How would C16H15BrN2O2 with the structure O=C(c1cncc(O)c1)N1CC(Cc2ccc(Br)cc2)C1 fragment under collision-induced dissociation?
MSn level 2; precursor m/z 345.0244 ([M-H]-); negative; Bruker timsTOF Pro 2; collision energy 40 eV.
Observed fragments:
S [> 30 %]: 345.0235 [C16H14BrN2O2-], 149.0354 [C7H5N2O2-]
M [5–30 %]: 147.0199 [C7H3N2O2-], 146.0259 [C8H4NO2-], 122.0239 [C6H4NO2-], 94.0300 [C5H4NO-], 93.0227 [C5H3NO-], 78.9197 [Br-]
W [≤ 5 %]: 148.0291 [C7H4N2O2-], 119.0253 [C6H3N2O-], 106.0299 [C6H4NO-], 92.0161 [C5H2NO-]
Ion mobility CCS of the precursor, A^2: 184.4
